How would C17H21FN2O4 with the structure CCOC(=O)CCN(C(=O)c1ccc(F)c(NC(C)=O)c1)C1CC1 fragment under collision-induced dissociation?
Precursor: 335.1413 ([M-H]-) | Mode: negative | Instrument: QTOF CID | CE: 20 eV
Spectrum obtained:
       Product m/z Relative intensity
           132.045                4.2
           215.083              100.0
           235.089                9.1
           243.113                2.5
           315.135               93.0
           335.141                7.2
CCS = 176.5
